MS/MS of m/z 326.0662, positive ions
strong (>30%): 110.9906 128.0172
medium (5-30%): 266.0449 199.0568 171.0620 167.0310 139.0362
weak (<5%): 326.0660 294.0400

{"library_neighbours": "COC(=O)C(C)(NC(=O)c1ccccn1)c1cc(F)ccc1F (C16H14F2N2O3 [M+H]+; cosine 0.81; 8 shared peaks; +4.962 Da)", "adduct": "[M+H]+", "candidate_formulas": "C10H11N7O4S (-1.2 ppm), C15H13F2NO3S (+1.5 ppm), C18H15NOS2 (-1.8 ppm), C8H17ClFNO9 (+4.1 ppm), C12H13Cl2N7 (-6.2 ppm); 83 CHNOPSFCl formulas within 10 ppm", "formula": "C15H13F2NO3S", "neutral_losses": "CH4O (methanol) to 294.0400", "smiles": "COC(=O)C(C)(NC(=O)c1cccs1)c1cc(F)ccc1F", "instrument": "Bruker timsTOF Pro 2", "collision_energy": "20 eV", "ccs": "165.5"}
